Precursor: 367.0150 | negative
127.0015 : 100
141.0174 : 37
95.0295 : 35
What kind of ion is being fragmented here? [M+Cl]-. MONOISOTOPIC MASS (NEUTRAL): 332.0453. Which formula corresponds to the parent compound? C16H13FN2OS2. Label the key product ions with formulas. 141.0174 C7H6FS-. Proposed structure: Cc1nc2cc(NC(=O)CSc3ccc(F)cc3)ccc2s1. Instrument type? Orbitrap ID-X. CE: 60% (normalized).
